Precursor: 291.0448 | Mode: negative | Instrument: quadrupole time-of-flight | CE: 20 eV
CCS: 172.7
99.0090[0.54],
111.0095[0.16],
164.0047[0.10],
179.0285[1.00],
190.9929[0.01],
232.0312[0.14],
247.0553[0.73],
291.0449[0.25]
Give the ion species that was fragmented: [M-H]-
Calculate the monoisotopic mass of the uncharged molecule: 292.0518
Which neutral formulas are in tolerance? C13H12N2O4S (+1.0 ppm), C9H16F3O3PS (+3.7 ppm), C6H15ClFN4O4P (+5.9 ppm); 64 CHNOPSFCl formulas within 10 ppm
Elemental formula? C13H12N2O4S
Equivalents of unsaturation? 9
Connectivity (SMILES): COc1ccc2nc(N3CC(C(=O)O)CC3=O)sc2c1
